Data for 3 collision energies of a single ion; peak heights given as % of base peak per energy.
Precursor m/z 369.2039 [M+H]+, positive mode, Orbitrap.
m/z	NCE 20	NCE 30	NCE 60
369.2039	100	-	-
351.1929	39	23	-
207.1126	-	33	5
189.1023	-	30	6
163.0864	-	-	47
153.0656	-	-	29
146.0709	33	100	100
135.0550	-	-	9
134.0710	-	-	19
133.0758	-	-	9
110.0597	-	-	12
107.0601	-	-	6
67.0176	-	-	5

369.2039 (C19H25N6O2+) rules the low-energy spectrum, and 146.0709 (C8H8N3+) rules the high-energy one.
Fragments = 351.1929 C19H23N6O+, 207.1126 C11H15N2O2+, 189.1023 C11H13N2O+, 163.0864 C9H11N2O+, 146.0709 C8H8N3+, 134.0710 C7H8N3+
Formula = C19H24N6O2
Smiles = CCn1nc2c(c1C(=O)NCc1nnc3ccc(C)cn13)CC(C)OC2C
